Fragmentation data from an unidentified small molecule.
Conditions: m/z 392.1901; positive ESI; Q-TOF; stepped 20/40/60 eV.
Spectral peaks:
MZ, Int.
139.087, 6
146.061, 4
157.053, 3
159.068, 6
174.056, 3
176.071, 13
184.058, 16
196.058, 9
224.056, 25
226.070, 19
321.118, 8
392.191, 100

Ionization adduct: [M+H]+. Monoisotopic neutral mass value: 391.1820. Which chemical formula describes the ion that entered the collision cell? C19H24F2N5O2+. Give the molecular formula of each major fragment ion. 321.118 C15H15F2N4O2+. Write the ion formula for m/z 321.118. C15H15F2N4O2+. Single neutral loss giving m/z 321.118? C4H9N. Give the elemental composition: C19H23F2N5O2. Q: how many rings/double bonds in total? 10. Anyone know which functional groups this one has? amide; tertiary amine; benzene ring. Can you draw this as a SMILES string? Cc1c(C(=O)N2CCCN(C3CC3)CC2)nnn1-c1ccc(OC(F)F)cc1. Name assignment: 1-cyclopropyl-4-{1-[4-(difluoromethoxy)phenyl]-5-methyl-1H-1,2,3-triazole-4-carbonyl}-1,4-diazepane.
